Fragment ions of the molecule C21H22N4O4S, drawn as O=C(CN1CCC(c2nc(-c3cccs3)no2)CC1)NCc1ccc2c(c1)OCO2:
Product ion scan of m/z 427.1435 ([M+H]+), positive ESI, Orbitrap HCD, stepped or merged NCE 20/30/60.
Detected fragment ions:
Dominant [>30%]:
135.0438; 248.0851
Intermediate [5-30%]:
137.0165; 205.0430; 303.1341; 427.1430
Minor [<5%]:
79.0540; 95.0489; 96.0805; 97.0883; 124.0754; 275.1390
